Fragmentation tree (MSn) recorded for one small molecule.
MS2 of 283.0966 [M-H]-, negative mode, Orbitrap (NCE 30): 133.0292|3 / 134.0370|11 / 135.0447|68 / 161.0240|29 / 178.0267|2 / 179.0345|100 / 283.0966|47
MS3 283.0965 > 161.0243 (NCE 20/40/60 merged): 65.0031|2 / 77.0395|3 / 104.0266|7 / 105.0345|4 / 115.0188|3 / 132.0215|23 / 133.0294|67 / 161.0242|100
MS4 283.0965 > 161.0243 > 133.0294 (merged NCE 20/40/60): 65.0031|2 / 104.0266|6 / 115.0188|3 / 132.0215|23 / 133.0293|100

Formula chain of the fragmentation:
C17H15O4- -(C8H10O)-> C9H5O3- -(CO)-> C8H5O2-
{"formula": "C17H16O4", "name": "Caffeic acid phenethyl ester", "smiles": "c1cc(C=CC(=O)OCCc2ccccc2)cc(O)c1O"}
